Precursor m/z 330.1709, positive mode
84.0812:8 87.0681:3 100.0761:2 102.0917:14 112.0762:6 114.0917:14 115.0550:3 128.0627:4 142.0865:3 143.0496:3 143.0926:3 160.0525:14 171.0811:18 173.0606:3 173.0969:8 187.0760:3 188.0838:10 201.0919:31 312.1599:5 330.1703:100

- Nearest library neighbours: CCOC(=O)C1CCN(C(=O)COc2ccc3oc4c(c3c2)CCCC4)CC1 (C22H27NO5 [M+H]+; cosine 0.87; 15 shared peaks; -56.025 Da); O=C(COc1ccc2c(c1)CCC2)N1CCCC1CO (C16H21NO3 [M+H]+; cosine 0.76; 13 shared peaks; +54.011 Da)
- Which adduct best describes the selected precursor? [M+H]+
- Monoisotopic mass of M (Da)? 329.1627
- Possible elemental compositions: C19H23NO4 (+2.8 ppm), C9H21F2N7O4 (+4.0 ppm), C13H24N5O3P (+5.9 ppm), C14H29F2NOS2 (-6.8 ppm), C15H25FN3O2P (-9.8 ppm); 36 CHNOPSFCl formulas within 10 ppm
- What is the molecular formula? C19H23NO4
- Double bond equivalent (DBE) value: 9
- Annotation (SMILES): c12oc3ccc(OCC(=O)N4CCCC4CO)cc3c1CCCC2
- MS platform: Bruker timsTOF Pro 2
- Energy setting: 20/40/60 eV combined
- CCS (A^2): 186.4
